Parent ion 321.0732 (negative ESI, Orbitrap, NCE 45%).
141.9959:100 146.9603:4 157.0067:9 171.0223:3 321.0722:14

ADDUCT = [M-H]-
CANDIDATE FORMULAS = C10H10F4N6O2 (+1.1 ppm), C15H18N2O2S2 (-1.5 ppm), C10H21F2O5PS (-3.3 ppm), C23H14S (-3.6 ppm), C16H19O3PS (+3.8 ppm); 43 CHNOPSFCl formulas within 5 ppm
FORMULA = C15H18N2O2S2
FRAGMENTS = 171.0223 C6H7N2O2S-, 157.0067 C5H5N2O2S-, 141.9959 C5H4NO2S-
SMILES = O=S(=O)(NCC1(c2ccsc2)CCCC1)c1cccnc1
